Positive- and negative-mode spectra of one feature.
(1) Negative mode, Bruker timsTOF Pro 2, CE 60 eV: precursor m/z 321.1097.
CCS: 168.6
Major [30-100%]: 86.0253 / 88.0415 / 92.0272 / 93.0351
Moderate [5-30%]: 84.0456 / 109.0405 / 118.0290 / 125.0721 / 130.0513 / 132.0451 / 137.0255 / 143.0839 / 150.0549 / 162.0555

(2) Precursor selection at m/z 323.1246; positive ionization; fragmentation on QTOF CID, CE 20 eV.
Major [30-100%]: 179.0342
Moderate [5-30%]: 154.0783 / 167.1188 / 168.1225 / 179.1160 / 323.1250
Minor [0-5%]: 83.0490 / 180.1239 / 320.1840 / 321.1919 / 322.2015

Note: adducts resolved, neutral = 322.1170 from 321.1097 as [M-H]-; 322.1173 from 323.1246 as [M+H]+.
FORMULA: C15H18N2O6
FRAGMENTS: from the [M-H]- precursor, 132.0451 C8H6NO-, 93.0351 C6H5O-, 92.0272 C6H4O-, 88.0415 C3H6NO2-, 86.0253 C3H4NO2-
SMILES: CNC(=O)C1CN(C(=O)c2ccc(OCC(=O)O)cc2)CCO1
NAME: 2-{4-[2-(methylcarbamoyl)morpholine-4-carbonyl]phenoxy}acetic acid
